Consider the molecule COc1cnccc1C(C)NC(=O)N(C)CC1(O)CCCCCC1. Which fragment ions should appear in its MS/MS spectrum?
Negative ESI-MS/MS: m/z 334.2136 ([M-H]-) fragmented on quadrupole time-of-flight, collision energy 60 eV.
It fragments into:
m/z 162.0430(31)(C8H6N2O2-) 154.1230(58)(C9H16NO-) 145.0418(56)(C8H5N2O-) 138.1284(28)(C9H16N-) 125.0970(33)(C8H13O-) 121.0398(79) 119.0244(294) 111.0815(231)(C7H11O-) 108.0471(27)(C6H6NO-) 94.0301(29)(C5H4NO-) 92.0139(26)(C5H2NO-) 78.0347(999)(C5H4N-)
CCS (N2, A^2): 185.8
